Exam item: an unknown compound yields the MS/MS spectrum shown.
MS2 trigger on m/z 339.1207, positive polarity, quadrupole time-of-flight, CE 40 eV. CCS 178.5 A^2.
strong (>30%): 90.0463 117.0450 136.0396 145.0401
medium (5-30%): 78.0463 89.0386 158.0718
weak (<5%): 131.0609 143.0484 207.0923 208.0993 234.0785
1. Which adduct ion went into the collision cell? [M+H]+
2. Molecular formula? C16H14N6O3
3. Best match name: N-methyl-N-[(3-nitrophenyl)methyl]-3-(1H-1,2,3,4-tetrazol-1-yl)benzamide
4. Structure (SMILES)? CN(Cc1cccc([N+](=O)[O-])c1)C(=O)c1cccc(-n2cnnn2)c1
